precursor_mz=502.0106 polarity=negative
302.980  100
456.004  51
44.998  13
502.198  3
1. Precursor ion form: [M+HCOO]-
2. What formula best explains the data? C17H20BrN3O3S2
3. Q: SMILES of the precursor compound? CC(NC(=O)N1CCN(S(=O)(=O)c2cccc(Br)c2)CC1)c1cccs1
4. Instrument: Orbitrap ID-X
5. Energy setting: 20% (normalized)
